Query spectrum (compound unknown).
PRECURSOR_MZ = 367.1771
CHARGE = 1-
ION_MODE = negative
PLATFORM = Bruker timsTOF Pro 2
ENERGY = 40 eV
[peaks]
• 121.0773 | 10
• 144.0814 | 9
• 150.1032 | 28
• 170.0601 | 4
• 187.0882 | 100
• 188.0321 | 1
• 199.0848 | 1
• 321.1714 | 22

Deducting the [M+HCOO]- adduct from the precursor gives 367.1771 - 44.9982 = 322.1789 Da.
Of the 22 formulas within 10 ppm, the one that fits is C19H22N4O (-1.4 ppm, RDBE 11).
Top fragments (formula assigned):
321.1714 C19H21N4O-, loss of formic acid from the adduct (CH2O2)
187.0882 C11H11N2O-, loss of C9H12N2O2
170.0601 C11H8NO-, loss of C9H15N3O2
150.1032 C8H12N3-, loss of C12H11NO3
144.0814 C10H10N-, loss of C10H13N3O3
121.0773 C7H9N2-, loss of C13H14N2O3
Candidate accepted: c1(CC(=O)NCc2[nH]nc3c2CCCC3)c[nH]c2c(C)cccc12, C19H22N4O.
Closely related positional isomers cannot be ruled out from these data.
